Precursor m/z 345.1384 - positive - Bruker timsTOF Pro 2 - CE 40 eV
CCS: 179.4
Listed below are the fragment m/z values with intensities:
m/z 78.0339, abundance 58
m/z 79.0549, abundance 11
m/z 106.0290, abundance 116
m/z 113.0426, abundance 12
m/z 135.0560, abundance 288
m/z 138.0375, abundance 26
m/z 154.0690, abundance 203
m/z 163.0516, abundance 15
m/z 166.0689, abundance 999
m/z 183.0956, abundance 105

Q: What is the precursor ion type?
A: [M+H]+
Q: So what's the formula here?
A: C17H20N4O2S
Q: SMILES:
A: C(=O)(NCC(=O)NCCc1nc2c(s1)CCCC2)c1ccccn1
